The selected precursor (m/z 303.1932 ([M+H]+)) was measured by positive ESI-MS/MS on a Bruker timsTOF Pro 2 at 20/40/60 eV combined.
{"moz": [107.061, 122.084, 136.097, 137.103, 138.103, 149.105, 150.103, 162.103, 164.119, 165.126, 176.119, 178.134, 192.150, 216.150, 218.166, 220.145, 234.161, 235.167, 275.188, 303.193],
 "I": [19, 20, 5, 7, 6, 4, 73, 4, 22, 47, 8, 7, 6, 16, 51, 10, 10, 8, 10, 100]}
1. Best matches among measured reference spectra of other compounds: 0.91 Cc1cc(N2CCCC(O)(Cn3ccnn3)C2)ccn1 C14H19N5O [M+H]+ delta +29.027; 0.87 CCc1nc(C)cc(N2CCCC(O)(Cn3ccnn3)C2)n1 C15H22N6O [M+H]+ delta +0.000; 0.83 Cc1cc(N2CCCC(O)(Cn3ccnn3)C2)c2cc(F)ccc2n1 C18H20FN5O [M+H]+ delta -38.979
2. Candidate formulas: C15H22N6O (+1.4 ppm), C14H26F4O2 (-3.2 ppm), C14H27ClN4O (-4.7 ppm), C10H22F4N6 (+5.7 ppm); 16 CHNOPSFCl formulas within 10 ppm
3. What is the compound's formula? C15H22N6O
4. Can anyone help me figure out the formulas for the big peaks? 234.161 C13H20N3O+; 220.145 C12H18N3O+; 218.166 C13H20N3+; 216.150 C13H18N3+; 164.119 C9H14N3+; 150.103 C8H12N3+; 122.084 C7H10N2+; 107.061 C6H7N2+
5. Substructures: alcohol; piperidine; pyrimidine
6. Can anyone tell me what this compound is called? 1-(6-ethyl-2-methylpyrimidin-4-yl)-3-[(1H-1,2,3-triazol-1-yl)methyl]piperidin-3-ol
7. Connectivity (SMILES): Cc1nc(CC)cc(N2CCCC(O)(Cn3ccnn3)C2)n1
